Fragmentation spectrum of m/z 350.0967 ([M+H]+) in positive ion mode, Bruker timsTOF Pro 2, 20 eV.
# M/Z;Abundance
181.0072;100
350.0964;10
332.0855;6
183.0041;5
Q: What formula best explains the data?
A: C19H15N3O2S
Q: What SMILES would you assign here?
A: O=C(Nc1ccccc1-c1ccccc1)c1cnc2n(c1=O)CCS2
